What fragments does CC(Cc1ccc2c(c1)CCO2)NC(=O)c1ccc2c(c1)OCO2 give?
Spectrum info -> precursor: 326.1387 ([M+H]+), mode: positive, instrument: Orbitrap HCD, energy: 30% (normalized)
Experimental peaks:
|MZ|Intensity|Ion|
|:-:|:-:|:-:|
|133.0646|14|C9H9O+|
|149.0232|100|C8H5O3+|
|161.0960|88|C11H13O+|
